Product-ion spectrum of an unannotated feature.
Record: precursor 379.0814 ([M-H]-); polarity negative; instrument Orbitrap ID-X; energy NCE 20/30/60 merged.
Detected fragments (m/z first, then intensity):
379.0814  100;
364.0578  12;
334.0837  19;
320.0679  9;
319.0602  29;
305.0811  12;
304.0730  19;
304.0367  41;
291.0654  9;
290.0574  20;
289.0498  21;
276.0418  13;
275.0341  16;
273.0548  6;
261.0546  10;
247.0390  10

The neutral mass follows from [M-H]- as 379.0814 + 1.0073 = 380.0887 Da.
Candidates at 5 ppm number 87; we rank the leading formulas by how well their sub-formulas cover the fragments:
C11H14F2N6O7 -1.4 ppm, 100%
C13H17F5O7 -2.0 ppm, 100%
C21H16O7 -2.4 ppm, 100%
Result: C21H16O7 (-2.4 ppm, RDBE 14). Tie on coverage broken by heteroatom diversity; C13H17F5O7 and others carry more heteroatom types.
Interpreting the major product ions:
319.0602 C19H11O5-, loss of C2H4O2
304.0730 C19H12O4-, loss of C2H3O3
304.0367 C18H8O5-, loss of C3H7O2
290.0574 C18H10O4-, loss of C3H5O3
289.0498 C18H9O4-, loss of C3H6O3
What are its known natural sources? Cleistanthus collinus, Justicia procumbens, Taiwania cryptomerioides, Haplophyllum vulcanicum and 15 more
Assigned: Diphyllin / C21H16O7 / COc1cc2c(O)c3c(c(-c4ccc5c(c4)OCO5)c2cc1OC)C(=O)OC3
